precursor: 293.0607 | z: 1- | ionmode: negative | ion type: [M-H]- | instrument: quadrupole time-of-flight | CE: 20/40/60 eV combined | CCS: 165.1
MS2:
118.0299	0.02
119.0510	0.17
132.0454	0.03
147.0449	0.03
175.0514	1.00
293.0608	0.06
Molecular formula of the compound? C13H14N2O4S. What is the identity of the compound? 2-(1,2-benzoxazol-3-yl)-N-(1,1-dioxo-1lambda6-thiolan-3-yl)acetamide. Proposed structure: O=C(Cc1noc2ccccc12)NC1CCS(=O)(=O)C1.
